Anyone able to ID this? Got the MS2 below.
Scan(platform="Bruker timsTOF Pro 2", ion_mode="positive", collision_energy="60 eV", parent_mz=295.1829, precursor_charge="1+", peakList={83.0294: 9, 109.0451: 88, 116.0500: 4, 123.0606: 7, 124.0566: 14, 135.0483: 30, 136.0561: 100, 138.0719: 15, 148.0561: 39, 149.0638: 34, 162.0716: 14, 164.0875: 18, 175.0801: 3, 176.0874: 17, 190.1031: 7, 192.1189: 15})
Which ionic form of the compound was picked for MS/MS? [M+H]+. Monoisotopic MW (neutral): 294.1744. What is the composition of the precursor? C16H24FN2O2+. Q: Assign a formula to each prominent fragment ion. 192.1189 C12H15FN+; 176.0874 C11H11FN+; 164.0875 C10H11FN+; 149.0638 C9H8FN+; 148.0561 C9H7FN+; 136.0561 C8H7FN+; 135.0483 C8H6FN+; 109.0451 C7H6F+. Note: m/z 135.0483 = C8H6FN+. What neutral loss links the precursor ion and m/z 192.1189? C4H9NO2. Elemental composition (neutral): C16H23FN2O2. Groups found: amide, aniline nitrogen, benzene ring, piperidine, aryl fluoride. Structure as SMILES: CCOCC(=O)NC1CCCN(c2ccc(F)cc2C)C1.
